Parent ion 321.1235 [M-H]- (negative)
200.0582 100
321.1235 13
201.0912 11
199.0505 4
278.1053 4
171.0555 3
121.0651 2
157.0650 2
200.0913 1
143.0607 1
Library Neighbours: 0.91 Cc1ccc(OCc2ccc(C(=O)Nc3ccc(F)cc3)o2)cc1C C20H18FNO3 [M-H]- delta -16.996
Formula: C19H18N2O3
Fragments: 201.0912 C13H13O2-; 200.0582 C11H8N2O2-; 199.0505 C11H7N2O2-
Groups: amide, benzene ring, pyridine, furan
Smiles: Cc1ccc(C)c(OCc2ccc(C(=O)Nc3ccncc3)o2)c1
Instrument: Orbitrap ID-X
Collision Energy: NCE 20/30/60 merged
